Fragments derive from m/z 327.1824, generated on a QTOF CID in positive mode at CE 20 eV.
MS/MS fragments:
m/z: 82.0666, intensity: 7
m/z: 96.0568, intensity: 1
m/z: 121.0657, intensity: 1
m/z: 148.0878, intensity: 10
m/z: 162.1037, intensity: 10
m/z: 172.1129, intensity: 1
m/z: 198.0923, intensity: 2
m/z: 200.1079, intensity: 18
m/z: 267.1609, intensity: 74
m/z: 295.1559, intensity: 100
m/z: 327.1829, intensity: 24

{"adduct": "[M+H]+", "formula": "C18H22N4O2", "groups": "amide, methoxy, aniline nitrogen, benzene ring, piperidine", "smiles": "COC(C(=O)N1CCC(Nc2cccnn2)CC1)c1ccccc1"}
